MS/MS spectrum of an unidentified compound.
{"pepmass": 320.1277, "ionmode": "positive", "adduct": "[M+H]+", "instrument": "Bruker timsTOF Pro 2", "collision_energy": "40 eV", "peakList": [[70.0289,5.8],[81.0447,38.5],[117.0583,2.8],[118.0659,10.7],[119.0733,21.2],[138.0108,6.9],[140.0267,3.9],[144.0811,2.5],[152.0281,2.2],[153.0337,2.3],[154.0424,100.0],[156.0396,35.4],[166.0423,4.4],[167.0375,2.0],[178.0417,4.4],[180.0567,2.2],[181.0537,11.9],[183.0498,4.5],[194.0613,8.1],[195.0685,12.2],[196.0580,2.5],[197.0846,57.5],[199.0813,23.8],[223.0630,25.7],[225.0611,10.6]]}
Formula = C15H18ClN5O
Smiles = c1(Cl)ccccc1N1CCN(C(=O)NCc2cc[nH]n2)CC1
